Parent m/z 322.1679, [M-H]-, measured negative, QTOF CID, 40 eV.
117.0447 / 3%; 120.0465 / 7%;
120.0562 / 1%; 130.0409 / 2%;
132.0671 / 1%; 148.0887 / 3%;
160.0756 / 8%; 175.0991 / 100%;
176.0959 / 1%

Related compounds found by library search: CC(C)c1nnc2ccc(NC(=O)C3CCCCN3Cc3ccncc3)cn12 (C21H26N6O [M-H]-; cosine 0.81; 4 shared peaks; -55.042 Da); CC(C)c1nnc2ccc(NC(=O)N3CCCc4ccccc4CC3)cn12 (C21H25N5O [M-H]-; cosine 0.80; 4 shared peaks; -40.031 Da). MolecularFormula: C18H21N5O. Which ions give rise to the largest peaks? 175.0991 C9H11N4-, 148.0887 C8H10N3-, 120.0465 C7H6NO-, 117.0447 C7H5N2-. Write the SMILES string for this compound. n1nc(CC)c(CC)c(C#N)c1NCCNC(=O)c1ccccc1.
